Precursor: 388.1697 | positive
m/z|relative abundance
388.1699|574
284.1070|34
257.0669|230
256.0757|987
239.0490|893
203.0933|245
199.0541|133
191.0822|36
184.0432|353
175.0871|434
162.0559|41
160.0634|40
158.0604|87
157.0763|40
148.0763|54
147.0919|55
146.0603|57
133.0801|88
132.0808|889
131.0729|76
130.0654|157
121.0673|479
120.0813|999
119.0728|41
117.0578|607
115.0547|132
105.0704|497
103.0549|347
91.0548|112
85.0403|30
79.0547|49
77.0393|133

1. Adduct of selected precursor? [M+H]+
2. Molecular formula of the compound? C20H25N3O3S
3. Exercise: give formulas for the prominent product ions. 175.0871 C10H11N2O+, 132.0808 C9H10N+, 120.0813 C8H10N+, 117.0578 C8H7N+, 105.0704 C8H9+
4. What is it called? 3,3-dimethyl-N-[(2-methyl-4-sulfamoylphenyl)methyl]-2-phenylazetidine-1-carboxamide
5. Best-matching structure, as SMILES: Cc1cc(S(N)(=O)=O)ccc1CNC(=O)N1CC(C)(C)C1c1ccccc1
6. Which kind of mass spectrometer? Bruker timsTOF Pro 2
7. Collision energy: stepped 20/40/60 eV
8. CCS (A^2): 196.1
